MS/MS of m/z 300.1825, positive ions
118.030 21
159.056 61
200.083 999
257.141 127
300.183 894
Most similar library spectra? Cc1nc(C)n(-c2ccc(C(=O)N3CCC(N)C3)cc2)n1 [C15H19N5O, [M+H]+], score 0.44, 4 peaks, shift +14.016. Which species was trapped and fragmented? [M+H]+. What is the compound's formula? C16H21N5O. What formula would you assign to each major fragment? 257.141 C14H17N4O+, 200.083 C11H10N3O+, 159.056 C9H7N2O+. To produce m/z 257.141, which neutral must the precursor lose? C2H5N. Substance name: 1-[4-(3,5-dimethyl-1H-1,2,4-triazol-1-yl)benzoyl]-1,4-diazepane. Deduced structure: Cc1nc(C)n(-c2ccc(C(=O)N3CCCNCC3)cc2)n1. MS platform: Bruker timsTOF Pro 2. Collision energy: 20 eV. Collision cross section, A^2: 184.1.
